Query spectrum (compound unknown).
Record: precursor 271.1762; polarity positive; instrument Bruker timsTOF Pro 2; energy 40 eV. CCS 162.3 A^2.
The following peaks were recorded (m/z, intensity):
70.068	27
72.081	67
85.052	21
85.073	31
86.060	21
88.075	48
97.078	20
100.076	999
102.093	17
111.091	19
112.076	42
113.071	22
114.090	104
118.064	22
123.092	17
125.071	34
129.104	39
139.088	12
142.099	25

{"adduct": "[M+H]+", "formula": "C12H22N4O3", "smiles": "CN1CCOC(CNCC(=O)N2CCNC(=O)C2)C1"}
